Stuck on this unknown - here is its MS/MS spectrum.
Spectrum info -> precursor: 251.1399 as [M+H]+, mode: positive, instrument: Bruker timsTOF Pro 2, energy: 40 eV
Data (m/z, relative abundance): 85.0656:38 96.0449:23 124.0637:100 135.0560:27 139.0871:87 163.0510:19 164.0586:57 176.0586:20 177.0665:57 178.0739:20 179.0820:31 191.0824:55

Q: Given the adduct [M+H]+, what is the neutral mass? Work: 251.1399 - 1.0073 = 250.1326 Da.
10 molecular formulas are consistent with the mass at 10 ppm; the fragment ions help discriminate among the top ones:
C13H18N2O3 +3.5 ppm, 100%
C8H19ClN6O +6.9 ppm, 71%
C7H19N6O2P +7.6 ppm, 95%
Formula C13H18N2O3 matches the most product ion signal (+3.5 ppm, 6 rings plus double bonds).
Interpretation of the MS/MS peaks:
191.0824 C10H11N2O2+, loss of C3H8O
179.0820 C9H11N2O2+, loss of C4H8O
177.0665 C9H9N2O2+, loss of C4H10O
164.0586 C8H8N2O2+, loss of C5H11O
139.0871 C7H11N2O+, loss of C6H8O2
135.0560 C7H7N2O+, loss of C6H12O2
124.0637 C6H8N2O+, loss of C7H11O2
96.0449 C5H6NO+, loss of C8H13NO2
85.0656 C5H9O+, loss of C8H10N2O2
The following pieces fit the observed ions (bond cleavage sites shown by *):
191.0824 *CC(*)C(=O)N(C)c1ncccc1OC
179.0820 *C(*)C(=O)N(C)c1ncccc1OC
177.0665 *C(*)C(=O)N(C)c1ncccc1OC
164.0586 *C(=O)N(C)c1ncccc1OC
The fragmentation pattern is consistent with COc1cccnc1N(C)C(=O)C1CCCCO1, formula C13H18N2O3.
